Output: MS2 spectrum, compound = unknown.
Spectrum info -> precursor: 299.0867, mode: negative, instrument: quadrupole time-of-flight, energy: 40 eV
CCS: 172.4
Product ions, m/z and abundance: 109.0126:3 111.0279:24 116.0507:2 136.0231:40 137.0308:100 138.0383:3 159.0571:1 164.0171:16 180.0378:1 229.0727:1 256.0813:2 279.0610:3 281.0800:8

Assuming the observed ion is [M-H]-, M is 299.0867 + 1.0073 = 300.0940 Da.
Filtering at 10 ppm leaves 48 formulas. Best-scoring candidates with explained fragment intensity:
C13H17FN2O3S -1.4 ppm, 100%
C7H18FN6O2PS +2.1 ppm, 100%
C10H15F3N2O5 +2.2 ppm, 96%
C16H16N2O2S +2.4 ppm, 100%
Result: C16H16N2O2S (+2.4 ppm, RDBE 10). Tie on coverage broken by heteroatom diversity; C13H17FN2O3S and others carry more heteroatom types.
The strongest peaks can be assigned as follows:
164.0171 C8H6NOS-, loss of C8H9NO
137.0308 C7H7NS-, loss of C9H8NO2
136.0231 C7H6NS-, loss of C9H9NO2
Bond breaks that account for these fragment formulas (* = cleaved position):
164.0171 *c1sc2c(c1C(N)=O)CCC2
137.0308 *Nc1sc2c(c1*)CCC2
136.0231 *Nc1sc2c(c1*)CCC2
Confirmed: Cc1ccccc1C(=O)Nc1sc2c(c1C(N)=O)CCC2 (C16H16N2O2S).
